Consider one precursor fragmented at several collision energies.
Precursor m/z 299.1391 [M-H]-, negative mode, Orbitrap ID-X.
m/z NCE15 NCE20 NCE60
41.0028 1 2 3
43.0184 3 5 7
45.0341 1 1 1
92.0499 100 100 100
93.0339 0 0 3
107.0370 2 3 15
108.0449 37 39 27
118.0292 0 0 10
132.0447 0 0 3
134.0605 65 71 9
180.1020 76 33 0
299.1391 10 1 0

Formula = C17H20N2O3
Smiles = CCOCCOc1ccccc1NC(=O)Nc1ccccc1
